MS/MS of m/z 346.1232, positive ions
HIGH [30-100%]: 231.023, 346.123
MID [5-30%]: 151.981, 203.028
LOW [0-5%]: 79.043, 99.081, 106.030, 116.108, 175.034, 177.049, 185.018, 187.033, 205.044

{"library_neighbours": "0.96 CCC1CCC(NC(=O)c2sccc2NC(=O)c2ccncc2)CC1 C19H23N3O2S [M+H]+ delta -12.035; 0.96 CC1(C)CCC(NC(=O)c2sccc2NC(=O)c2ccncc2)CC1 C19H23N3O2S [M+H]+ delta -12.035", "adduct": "[M+H]+", "neutral_mass": "345.1147", "formula": "C17H19N3O3S", "precursor_ion": "C17H20N3O3S+", "rdbe": "10", "groups": "amide, pyridine, thiophene", "smiles": "O=C(Nc1ccsc1C(=O)NC1CCCOCC1)c1ccncc1", "instrument": "Bruker timsTOF Pro 2", "collision_energy": "20/40/60 eV combined", "ccs": "191.8"}
